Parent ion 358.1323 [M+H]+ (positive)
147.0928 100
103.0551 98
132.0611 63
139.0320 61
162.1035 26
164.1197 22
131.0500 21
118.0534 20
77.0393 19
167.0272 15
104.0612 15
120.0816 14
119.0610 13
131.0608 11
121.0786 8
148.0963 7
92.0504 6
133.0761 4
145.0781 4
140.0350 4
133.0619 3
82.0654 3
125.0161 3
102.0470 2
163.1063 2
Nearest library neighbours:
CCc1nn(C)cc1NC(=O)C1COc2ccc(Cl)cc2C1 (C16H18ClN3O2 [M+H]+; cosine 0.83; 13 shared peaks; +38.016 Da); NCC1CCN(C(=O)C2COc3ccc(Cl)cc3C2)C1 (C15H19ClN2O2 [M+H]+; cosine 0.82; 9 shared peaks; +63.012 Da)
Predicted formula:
C19H20ClN3O2
What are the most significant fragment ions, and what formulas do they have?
139.0320 C8H8Cl+, 131.0500 C9H7O+, 118.0534 C7H6N2+, 103.0551 C8H7+, 77.0393 C6H5+
Informative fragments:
77.0393 = phenyl
Moieties:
amide; benzene ring; piperidine; pyrimidine; aryl chloride
Annotated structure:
O=C(C1COc2ccc(Cl)cc2C1)N1CCC(c2ccncn2)CC1
Give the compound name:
4-[1-(6-chloro-3,4-dihydro-2H-1-benzopyran-3-carbonyl)piperidin-4-yl]pyrimidine
MS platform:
Bruker timsTOF Pro 2
CE:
60 eV
Collision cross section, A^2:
186.2
